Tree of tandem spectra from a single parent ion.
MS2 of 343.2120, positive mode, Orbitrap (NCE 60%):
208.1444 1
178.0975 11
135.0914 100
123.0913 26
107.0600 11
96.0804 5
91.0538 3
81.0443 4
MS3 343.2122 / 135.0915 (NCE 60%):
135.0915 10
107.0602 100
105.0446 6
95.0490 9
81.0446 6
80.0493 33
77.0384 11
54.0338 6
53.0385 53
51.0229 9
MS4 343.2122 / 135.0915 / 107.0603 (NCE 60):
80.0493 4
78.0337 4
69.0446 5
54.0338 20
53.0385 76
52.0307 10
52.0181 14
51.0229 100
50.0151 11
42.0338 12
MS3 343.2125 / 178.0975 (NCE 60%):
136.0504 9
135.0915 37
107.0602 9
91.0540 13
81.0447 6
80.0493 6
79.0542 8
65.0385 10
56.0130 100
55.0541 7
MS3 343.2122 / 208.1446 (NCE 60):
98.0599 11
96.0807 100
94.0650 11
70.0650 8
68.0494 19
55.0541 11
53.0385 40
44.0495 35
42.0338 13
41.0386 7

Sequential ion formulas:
C19H27N4O2+, minus C11H16N2O2 gives C8H11N2+, minus C2H4 gives C6H7N2+
C19H27N4O2+, minus C10H15NO gives C9H12N3O+
Precursor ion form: [M+H]+. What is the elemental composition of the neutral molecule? C19H26N4O2. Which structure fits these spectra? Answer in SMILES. CCCCOc1ccc(NC(=O)NCc2cnn3c2CCCC3)cc1.
